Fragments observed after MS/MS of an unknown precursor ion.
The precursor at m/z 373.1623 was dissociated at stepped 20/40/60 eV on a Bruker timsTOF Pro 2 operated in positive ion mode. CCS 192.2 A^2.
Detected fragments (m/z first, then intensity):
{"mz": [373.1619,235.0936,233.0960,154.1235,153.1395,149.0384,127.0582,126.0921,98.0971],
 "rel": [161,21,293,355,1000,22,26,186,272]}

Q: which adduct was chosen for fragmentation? [M+H]+. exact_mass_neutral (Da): 372.1541. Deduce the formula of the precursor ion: C17H29N2O3S2+. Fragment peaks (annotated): 154.1235 C9H16NO+, 153.1395 C9H17N2+, 126.0921 C7H12NO+, 98.0971 C6H12N+. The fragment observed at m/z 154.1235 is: C9H16NO+. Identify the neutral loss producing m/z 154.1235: C8H13NO2S2. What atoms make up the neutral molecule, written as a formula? C17H28N2O3S2. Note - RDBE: 5. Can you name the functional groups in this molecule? lactam, sulfonamide, thiophene. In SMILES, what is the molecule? CC(C)(C)c1ccc(S(=O)(=O)NCCCN2CCCCCC2=O)s1.
